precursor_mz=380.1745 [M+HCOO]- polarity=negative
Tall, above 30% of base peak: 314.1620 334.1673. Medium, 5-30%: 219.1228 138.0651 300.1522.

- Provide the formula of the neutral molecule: C16H22FN5O2
- Assign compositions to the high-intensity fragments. 334.1673 C16H21FN5O2-; 314.1620 C16H20N5O2-
- Which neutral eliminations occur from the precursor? CH2O2 (formic acid from the adduct) to 334.1673
- Inferred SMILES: Cc1cc(CN2CC(F)CC2CNC(=O)Cc2cnn(C)c2)on1
- Instrument: Bruker timsTOF Pro 2
- Energy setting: 20 eV
- CCS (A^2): 185.1
